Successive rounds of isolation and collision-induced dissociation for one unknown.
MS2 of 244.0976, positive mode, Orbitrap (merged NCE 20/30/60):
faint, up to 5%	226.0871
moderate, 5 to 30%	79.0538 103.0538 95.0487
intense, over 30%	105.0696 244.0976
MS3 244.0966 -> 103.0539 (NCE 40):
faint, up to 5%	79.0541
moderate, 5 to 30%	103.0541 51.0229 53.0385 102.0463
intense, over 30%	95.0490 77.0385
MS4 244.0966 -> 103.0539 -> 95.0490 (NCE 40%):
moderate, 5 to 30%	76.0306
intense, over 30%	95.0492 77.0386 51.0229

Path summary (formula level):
C14H14NO3+ -(C6H7NO3)-> C8H7+
1. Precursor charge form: [M+H]+
2. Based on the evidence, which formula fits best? C14H13NO3
3. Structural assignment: Cc1cccc(Cn2cccc(C(=O)O)c2=O)c1
